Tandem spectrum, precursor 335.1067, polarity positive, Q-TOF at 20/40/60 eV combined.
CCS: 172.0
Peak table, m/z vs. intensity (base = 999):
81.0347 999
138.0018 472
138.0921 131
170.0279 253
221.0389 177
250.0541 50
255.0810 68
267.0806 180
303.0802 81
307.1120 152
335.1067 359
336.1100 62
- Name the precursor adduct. [M+H]+
- What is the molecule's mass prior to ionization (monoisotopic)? 334.0987
- Molecular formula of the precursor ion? C16H19N2O4S+
- What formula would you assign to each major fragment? 267.0806 C12H15N2O3S+; 221.0389 C10H9N2O2S+; 170.0279 C7H8NO2S+; 138.0018 C6H4NOS+; 81.0347 C5H5O+
- Loss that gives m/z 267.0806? C4H4O
- From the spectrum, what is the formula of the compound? C16H18N2O4S
- Equivalents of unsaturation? 9
- Predicted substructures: ester; lactam; methoxy; tertiary amine; furan; thiophene
- In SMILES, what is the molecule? COC(=O)c1ccsc1N1CCC(N(C)Cc2ccco2)C1=O
